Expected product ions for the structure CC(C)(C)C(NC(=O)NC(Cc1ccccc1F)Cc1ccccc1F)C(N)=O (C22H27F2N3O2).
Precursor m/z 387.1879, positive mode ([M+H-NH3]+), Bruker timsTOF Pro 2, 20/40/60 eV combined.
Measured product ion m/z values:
m/z (Th), height, label
86.0966, 1.000, C5H12N+
109.0451, 0.094, C7H6F+
387.1914, 0.025, C22H25F2N2O2+
CCS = 188.7
